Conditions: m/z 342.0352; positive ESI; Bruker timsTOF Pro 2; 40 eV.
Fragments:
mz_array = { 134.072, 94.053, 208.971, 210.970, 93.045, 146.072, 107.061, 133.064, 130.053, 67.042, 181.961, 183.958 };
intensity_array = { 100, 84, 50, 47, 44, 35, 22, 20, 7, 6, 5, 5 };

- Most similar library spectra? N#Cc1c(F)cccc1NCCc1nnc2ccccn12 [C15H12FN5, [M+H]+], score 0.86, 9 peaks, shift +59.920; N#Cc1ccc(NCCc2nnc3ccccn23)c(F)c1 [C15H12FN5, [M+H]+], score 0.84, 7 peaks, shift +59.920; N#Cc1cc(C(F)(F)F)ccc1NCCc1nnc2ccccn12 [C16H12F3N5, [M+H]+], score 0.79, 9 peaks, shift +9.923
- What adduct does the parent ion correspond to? [M+H]+
- What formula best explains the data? C15H12BrN5
- Precursor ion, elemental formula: C15H13BrN5+
- Precursor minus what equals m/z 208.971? C7H7N3
- Detected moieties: aniline nitrogen; nitrile; benzene ring; pyridine; aryl bromide
- Connectivity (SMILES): c1(NCCc2nnc3ccccn23)ccc(Br)cc1C#N
